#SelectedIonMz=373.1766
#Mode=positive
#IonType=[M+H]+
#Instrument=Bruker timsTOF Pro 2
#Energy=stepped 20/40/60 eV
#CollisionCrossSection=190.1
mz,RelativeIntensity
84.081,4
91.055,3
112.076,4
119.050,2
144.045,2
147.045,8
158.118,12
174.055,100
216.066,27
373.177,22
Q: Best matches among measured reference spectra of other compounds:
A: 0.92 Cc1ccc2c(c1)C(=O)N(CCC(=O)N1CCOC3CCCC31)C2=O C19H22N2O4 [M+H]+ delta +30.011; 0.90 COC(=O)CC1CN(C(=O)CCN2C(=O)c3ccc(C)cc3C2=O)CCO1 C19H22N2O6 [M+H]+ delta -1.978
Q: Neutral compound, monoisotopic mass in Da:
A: 372.1685
Q: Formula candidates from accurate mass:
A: C21H28N2S2 (-0.2 ppm), C20H24N2O5 (+2.2 ppm), C15H25ClN6O3 (+4.5 ppm), C20H27ClF2O2 (+6.9 ppm), C16H20N8O3 (+9.4 ppm); 82 CHNOPSFCl formulas within 10 ppm
Q: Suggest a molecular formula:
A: C20H24N2O5
Q: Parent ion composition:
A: C20H25N2O5+
Q: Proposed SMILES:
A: CCOC(=O)C1CCCN(C(=O)CCN2C(=O)c3ccc(C)cc3C2=O)C1
